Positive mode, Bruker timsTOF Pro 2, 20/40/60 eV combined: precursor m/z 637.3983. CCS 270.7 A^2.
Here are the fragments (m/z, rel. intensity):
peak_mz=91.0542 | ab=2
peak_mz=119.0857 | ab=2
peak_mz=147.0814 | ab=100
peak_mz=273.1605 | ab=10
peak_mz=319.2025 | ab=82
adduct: [2M+H]+
formula: C18H26N2O3
fragments: 319.2025 C18H27N2O3+, 273.1605 C16H21N2O2+, 147.0814 C10H11O+
smiles: CCOC(=O)N1CCC(NC(=O)c2ccc(C(C)C)cc2)CC1
